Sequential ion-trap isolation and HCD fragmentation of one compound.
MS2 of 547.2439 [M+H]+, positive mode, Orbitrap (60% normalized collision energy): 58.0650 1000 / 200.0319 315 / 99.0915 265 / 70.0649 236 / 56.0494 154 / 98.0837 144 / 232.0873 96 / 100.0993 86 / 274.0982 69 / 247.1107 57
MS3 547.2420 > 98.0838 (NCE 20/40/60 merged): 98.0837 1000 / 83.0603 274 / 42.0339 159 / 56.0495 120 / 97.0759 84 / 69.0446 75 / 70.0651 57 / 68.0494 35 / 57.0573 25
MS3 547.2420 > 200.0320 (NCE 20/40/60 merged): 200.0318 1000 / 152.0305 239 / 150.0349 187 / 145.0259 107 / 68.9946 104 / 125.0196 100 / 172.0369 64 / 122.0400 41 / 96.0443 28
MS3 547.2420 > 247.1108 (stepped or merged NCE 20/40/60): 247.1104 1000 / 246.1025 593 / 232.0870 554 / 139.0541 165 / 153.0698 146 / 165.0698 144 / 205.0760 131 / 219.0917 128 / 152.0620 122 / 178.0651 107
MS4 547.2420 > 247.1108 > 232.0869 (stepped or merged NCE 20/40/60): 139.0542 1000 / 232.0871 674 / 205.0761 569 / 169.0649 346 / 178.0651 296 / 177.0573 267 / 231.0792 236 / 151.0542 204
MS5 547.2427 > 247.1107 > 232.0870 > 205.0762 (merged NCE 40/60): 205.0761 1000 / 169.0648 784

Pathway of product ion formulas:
C30H30F3N6O+ -(C25H20F3N4O)-> C5H10N2+
C30H30F3N6O+ -(C21H25N5)-> C9H5F3NO+
What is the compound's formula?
C30H29F3N6O
Translate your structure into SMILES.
N1(C)CCN(Cc2cc(NC(=O)c3ccc(CC)c(C#Cc4cnc5ccnn5c4)c3)cc(C(F)(F)F)c2)CC1
